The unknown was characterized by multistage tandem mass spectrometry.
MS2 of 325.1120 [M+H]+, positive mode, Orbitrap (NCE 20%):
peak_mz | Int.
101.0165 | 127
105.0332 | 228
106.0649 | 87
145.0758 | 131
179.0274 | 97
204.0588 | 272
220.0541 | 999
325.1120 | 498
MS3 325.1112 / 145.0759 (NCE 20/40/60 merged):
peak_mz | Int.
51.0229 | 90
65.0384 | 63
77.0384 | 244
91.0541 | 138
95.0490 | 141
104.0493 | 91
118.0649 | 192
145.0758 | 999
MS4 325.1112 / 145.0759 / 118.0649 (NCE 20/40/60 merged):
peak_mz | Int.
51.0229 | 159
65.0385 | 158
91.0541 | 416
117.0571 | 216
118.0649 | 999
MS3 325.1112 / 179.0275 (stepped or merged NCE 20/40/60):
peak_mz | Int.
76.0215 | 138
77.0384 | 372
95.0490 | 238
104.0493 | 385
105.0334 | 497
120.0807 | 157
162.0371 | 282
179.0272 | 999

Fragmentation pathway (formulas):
C17H17N4OS+, minus C8H8N2OS gives C9H9N2+, minus CHN gives C8H8N+
C17H17N4OS+, minus C9H10N2 gives C8H7N2OS+
FORMULA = C17H16N4OS
SMILES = O=C(NC(=S)NC1=NN(c2ccccc2)CC1)c1ccccc1
